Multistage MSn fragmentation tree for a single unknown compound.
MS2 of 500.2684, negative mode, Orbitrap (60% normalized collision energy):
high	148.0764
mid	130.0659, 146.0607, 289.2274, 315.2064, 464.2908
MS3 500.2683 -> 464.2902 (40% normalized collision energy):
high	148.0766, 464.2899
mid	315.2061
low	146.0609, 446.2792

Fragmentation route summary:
C28H39ClN3O3- -(ClH)-> C28H38N3O3-
Question: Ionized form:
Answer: [M+Cl]-
Question: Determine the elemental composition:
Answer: C28H39N3O3
Question: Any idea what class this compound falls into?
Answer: Piperidines / Phenylpiperidines
Question: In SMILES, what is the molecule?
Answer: CC(C)C(CN1CCC(C)(c2cccc(O)c2)C(C)C1)NC(=O)C1Cc2ccc(O)cc2CN1
Question: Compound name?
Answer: JDTic
